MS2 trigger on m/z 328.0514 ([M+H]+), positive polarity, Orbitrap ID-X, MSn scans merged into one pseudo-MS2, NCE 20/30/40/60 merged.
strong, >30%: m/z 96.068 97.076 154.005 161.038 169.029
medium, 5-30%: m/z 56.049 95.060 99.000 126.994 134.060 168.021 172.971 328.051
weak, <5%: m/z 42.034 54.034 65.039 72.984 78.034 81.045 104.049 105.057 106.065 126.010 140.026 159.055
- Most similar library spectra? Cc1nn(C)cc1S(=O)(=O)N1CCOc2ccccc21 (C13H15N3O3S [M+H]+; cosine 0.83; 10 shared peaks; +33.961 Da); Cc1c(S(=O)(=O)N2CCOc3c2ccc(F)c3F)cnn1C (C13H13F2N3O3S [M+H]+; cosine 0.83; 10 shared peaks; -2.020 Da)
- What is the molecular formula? C13H14ClN3O3S
- What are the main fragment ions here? 161.038 C5H9N2O2S+, 154.005 C7H5ClNO+, 97.076 C5H9N2+, 96.068 C5H8N2+, 95.060 C5H7N2+
- Name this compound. 6-chloro-4-[(3,5-dimethyl-1H-pyrazol-4-yl)sulfonyl]-3,4-dihydro-2H-1,4-benzoxazine
- Proposed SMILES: Cc1n[nH]c(C)c1S(=O)(=O)N1CCOc2ccc(Cl)cc21
